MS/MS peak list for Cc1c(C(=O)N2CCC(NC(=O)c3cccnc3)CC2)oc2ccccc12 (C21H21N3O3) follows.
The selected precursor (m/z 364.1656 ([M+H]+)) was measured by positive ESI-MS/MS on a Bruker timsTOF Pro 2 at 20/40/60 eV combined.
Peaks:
1) 77.039 4
2) 103.055 15
3) 106.029 5
4) 115.055 2
5) 131.050 3
6) 159.045 100
7) 232.109 14
8) 242.118 6
9) 364.166 49
Collision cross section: 187.3
